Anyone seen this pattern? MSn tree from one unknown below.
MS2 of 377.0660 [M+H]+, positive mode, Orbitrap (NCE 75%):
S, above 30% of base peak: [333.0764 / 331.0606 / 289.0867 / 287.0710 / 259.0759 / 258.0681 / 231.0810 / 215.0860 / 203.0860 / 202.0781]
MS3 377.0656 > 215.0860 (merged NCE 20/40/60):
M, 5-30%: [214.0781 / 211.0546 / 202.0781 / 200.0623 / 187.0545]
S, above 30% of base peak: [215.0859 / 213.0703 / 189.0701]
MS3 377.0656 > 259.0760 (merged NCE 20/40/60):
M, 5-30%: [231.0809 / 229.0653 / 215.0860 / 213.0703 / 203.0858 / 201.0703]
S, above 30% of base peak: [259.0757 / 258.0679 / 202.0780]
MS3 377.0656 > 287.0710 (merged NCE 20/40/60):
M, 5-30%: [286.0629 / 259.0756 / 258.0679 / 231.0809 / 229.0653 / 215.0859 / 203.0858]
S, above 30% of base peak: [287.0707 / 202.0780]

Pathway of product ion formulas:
C21H13O7+ -(C3H2O5)-> C18H11O2+
C21H13O7+ -(C2H2O4)-> C19H11O3+
- What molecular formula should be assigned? C21H12O7
- Can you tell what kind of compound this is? Organoheterocyclic compounds > Benzopyrans > 1-benzopyrans
- Compound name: 5-Carboxyfluorescein
- What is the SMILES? O=C(O)c1ccc2c(c1)C(=O)OC21c2ccc(O)cc2Oc2cc(O)ccc21
